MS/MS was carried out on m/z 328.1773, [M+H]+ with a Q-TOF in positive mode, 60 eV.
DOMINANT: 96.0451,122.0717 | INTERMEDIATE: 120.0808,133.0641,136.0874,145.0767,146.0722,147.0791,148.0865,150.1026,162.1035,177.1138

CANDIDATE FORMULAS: C17H21N5O2 (+1.5 ppm), C16H26ClN3O2 (-4.1 ppm), C14H27F2NO3S (+6.3 ppm); 30 CHNOPSFCl formulas within 10 ppm
FORMULA: C17H21N5O2
FRAGMENTS: 162.1035 C9H12N3+; 150.1026 C8H12N3+; 136.0874 C7H10N3+; 122.0717 C6H8N3+; 96.0451 C5H6NO+
RDBE: 10
SMILES: C(C)(Oc1cccnc1)C(=O)N1CCCC(c2ccnc(N)n2)C1
